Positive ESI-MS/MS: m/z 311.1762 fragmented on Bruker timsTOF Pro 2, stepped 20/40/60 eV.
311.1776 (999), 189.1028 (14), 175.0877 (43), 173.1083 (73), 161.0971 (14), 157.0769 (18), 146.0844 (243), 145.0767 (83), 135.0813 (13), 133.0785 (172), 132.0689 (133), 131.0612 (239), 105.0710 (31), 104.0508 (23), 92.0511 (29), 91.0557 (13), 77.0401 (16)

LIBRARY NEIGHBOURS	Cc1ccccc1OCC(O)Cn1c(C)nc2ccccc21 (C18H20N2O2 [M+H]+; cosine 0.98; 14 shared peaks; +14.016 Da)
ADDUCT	[M+H]+
FORMULA	C19H22N2O2
FRAGMENTS	175.0877 C10H11N2O+, 173.1083 C11H13N2+, 146.0844 C9H10N2+, 145.0767 C9H9N2+, 133.0785 C8H9N2+, 132.0689 C8H8N2+, 131.0612 C8H7N2+, 105.0710 C8H9+
SMILES	Cc1ccc(OCC(O)Cn2c(C)nc3ccccc32)cc1C
NAME	1-(3,4-dimethylphenoxy)-3-(2-methyl-1H-1,3-benzodiazol-1-yl)propan-2-ol
